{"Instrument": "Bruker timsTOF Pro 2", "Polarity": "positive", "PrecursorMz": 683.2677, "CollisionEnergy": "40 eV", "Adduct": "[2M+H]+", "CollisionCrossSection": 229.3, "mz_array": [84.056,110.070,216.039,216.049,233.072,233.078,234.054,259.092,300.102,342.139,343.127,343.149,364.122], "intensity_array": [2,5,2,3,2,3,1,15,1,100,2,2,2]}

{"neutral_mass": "341.1310", "formula": "C17H19N5OS", "fragments": "342.139 C17H20N5OS+, 259.092 C14H15N2OS+, 110.070 C5H8N3+", "rdbe": "11", "smiles": "Cc1ccc(-c2nc(C(=O)NC(C)c3nncn3C)cs2)c(C)c1"}
